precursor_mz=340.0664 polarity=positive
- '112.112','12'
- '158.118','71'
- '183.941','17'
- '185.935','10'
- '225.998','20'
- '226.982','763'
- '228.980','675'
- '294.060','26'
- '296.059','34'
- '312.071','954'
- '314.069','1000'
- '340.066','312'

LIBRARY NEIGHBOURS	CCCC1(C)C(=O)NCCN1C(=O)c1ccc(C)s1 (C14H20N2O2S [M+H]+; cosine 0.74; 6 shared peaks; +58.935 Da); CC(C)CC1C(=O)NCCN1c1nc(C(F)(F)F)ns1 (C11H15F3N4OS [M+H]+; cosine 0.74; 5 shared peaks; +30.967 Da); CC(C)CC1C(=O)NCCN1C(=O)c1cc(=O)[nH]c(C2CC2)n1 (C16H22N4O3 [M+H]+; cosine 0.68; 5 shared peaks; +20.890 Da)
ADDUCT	[M+H]+
FORMULA	C14H18BrN3O2
FRAGMENTS	312.071 C13H19BrN3O+, 226.982 C8H8BrN2O+
NEUTRAL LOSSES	CO (carbon monoxide) to 312.071
SMILES	CC(C)CC1C(=O)NCCN1C(=O)c1ncccc1Br
INSTRUMENT	Bruker timsTOF Pro 2
COLLISION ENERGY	20 eV
CCS	164.7
